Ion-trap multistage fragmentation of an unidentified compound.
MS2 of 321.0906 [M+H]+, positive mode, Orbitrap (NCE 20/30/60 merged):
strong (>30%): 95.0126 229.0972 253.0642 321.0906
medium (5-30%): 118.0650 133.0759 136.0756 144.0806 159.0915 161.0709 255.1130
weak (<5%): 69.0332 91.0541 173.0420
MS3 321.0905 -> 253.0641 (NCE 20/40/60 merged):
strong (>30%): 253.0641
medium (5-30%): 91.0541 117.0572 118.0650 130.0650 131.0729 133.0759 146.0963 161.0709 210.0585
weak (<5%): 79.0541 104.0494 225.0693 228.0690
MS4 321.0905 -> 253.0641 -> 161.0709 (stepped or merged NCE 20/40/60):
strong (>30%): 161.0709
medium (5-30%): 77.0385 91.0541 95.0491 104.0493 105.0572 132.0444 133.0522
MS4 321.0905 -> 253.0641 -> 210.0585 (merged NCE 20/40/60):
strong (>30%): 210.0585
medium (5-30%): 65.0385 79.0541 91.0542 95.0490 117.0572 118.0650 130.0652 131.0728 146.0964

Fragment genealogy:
C15H17N2O4S+ -(C4H4O)-> C11H13N2O3S+ -(C2H4O2S)-> C9H9N2O+
C15H17N2O4S+ -(C4H4O)-> C11H13N2O3S+ -(CHNO)-> C10H12NO2S+
FORMULA: C15H16N2O4S
SMILES: Cc1ccc(N2CCCS2(=O)=O)cc1NC(=O)c1ccco1
